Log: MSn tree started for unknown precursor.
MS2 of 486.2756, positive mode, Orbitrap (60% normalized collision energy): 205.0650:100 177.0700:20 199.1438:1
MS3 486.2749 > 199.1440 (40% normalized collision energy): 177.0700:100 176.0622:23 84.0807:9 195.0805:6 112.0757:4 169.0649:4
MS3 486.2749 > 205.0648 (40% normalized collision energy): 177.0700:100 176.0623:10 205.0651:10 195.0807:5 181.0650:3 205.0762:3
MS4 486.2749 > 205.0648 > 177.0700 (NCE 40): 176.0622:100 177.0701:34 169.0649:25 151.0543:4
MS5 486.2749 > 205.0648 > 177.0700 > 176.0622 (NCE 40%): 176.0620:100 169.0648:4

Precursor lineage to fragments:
C30H36N3O3+ -(C20H17NO)-> C10H19N2O2+
C30H36N3O3+ -(C15H27N3O2)-> C15H9O+ -(CO)-> C14H9+ -(H)-> C14H8+
{"adduct": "[M+H]+", "formula": "C30H35N3O3", "smiles": "O=C(c1c2ccccc2cc2ccccc12)N1CCC(N2CCCC(C(=O)N3CCOCC3)C2)CC1"}
